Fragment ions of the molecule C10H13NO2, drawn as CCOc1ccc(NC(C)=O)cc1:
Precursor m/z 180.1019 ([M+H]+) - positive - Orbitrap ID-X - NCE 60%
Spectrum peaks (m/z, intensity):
65.0382|999 = C5H5+,110.0597|616 = C6H8NO+,111.0436|437,43.0177|341 = C2H3O+,92.0491|277 = C6H6N+,93.0331|180 = C6H5O+,93.0569|156 = C6H7N+,82.0647|113 = C5H8N+,109.0518|99 = C6H7NO+,80.0491|35 = C5H6N+,67.0413|31,81.0569|21 = C5H7N+
